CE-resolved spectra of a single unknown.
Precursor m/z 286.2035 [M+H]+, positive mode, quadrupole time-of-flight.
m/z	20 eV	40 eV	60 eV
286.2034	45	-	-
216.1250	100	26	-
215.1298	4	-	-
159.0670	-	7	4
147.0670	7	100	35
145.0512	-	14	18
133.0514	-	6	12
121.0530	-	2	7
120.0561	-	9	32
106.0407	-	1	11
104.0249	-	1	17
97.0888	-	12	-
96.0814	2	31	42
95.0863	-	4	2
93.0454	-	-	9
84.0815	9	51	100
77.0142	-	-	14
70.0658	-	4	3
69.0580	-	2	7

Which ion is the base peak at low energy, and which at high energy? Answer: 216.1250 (C11H14N5+) and 84.0815 (C5H10N+), respectively.
Fragments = 216.1250 C11H14N5+, 147.0670 C7H7N4+, 145.0512 C7H5N4+, 133.0514 C6H5N4+, 106.0407 C5H4N3+, 104.0249 C5H2N3+, 97.0888 C6H11N+, 96.0814 C6H10N+
Formula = C16H23N5
Smiles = CC(C)C1CC(N2CCCC2)CN1c1cnc(C#N)cn1
